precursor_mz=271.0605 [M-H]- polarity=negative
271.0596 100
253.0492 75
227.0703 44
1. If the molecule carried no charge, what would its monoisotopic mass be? 272.0685
2. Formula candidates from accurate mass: C8H15ClF2N4S (+1.4 ppm), C13H14F2O2S (-1.8 ppm), C15H12O5 (-2.6 ppm), C6H14F2N6S2 (-4.3 ppm); 17 CHNOPSFCl formulas within 5 ppm
3. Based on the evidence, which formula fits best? C15H12O5
4. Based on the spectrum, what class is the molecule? Benzenoids > Benzene and substituted derivatives > Benzoic acids and derivatives
5. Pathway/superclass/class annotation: Shikimates and Phenylpropanoids / Coumarins / Isocoumarins
6. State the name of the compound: (3R)-6,8-dihydroxy-3-(4-hydroxyphenyl)-3,4-dihydroisochromen-1-one
7. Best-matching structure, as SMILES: O=C1OC(c2ccc(O)cc2)Cc2cc(O)cc(O)c21
8. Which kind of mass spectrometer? Orbitrap ID-X
9. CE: NCE 20
